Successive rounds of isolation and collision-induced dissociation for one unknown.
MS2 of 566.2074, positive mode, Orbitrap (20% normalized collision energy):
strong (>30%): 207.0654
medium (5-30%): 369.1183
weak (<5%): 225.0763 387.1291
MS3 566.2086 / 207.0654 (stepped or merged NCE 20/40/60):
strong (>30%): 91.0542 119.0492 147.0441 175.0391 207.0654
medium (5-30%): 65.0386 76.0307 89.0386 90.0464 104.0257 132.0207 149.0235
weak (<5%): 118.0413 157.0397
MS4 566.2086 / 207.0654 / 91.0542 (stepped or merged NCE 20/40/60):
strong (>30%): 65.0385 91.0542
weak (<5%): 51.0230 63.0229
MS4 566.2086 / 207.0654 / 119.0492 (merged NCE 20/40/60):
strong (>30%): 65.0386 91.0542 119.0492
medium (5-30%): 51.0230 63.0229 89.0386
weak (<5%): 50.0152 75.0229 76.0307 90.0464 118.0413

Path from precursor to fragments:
C23H36NO15+, minus C12H25NO11 gives C11H11O4+, minus C4H4O4 gives C7H7+
C23H36NO15+, minus C12H25NO11 gives C11H11O4+, minus C3H4O3 gives C8H7O+
Q: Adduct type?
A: [M+NH4]+
Q: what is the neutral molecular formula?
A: C23H32O15
Q: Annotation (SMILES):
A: COc1cc(C=CC(=O)OCC2OC(OC3(CO)OC(CO)C(O)C3O)C(O)C(O)C2O)cc(OC)c1O
Q: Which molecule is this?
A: Sibiricose A1
Q: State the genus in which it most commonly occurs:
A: Polygala
